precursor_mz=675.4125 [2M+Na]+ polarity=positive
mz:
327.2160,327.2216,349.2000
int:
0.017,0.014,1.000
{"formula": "C19H26N4O", "instrument": "Bruker timsTOF Pro 2", "collision_energy": "40 eV", "ccs": "255.8"}
